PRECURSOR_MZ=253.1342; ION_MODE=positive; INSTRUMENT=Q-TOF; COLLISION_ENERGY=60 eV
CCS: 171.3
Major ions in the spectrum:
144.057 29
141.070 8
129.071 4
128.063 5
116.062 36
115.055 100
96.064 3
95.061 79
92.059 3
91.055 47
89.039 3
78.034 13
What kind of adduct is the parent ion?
[M+H]+
Molecule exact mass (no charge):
252.1263
Parent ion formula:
C16H17N2O+
What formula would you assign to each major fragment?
144.057 C10H8O+; 116.062 C9H8+; 115.055 C9H7+; 95.061 C5H7N2+; 91.055 C7H7+
Which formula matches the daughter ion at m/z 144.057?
C10H8O+
Which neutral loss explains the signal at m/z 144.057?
C6H9N2
List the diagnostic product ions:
91.055 = benzyl/tropylium
Predicted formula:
C16H16N2O
Calculate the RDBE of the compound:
10
Functional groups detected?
amide; benzene ring; pyridine
Structural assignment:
CC1C(C(=O)Nc2ccncc2)C1c1ccccc1
